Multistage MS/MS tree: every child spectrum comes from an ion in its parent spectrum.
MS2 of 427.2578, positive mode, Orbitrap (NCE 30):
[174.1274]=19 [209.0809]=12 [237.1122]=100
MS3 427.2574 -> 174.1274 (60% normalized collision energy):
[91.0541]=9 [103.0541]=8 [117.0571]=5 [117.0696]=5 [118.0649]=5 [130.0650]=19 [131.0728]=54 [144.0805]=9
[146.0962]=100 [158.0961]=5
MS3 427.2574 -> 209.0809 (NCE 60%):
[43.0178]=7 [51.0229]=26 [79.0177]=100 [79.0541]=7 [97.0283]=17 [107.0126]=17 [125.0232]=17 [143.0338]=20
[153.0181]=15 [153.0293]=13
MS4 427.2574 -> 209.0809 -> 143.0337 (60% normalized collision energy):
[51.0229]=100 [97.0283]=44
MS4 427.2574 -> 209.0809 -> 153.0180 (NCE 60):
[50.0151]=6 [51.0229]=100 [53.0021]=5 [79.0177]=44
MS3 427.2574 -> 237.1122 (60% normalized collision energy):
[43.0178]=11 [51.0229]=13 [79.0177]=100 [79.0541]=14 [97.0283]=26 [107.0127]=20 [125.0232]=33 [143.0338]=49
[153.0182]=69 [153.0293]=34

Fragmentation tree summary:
C25H35N2O4+ -(C13H19NO4)-> C12H16N+
C25H35N2O4+ -(C14H22N2)-> C11H13O4+ -(C4H8)-> C7H5O4+
C25H35N2O4+ -(C12H18N2)-> C13H17O4+
Adduct: [M+H]+
Formula: C25H34N2O4
Smiles: C1CCc2cc(CCNC(=O)c3cc(OCC)c(OCC)c(OCC)c3)ccc2N1C
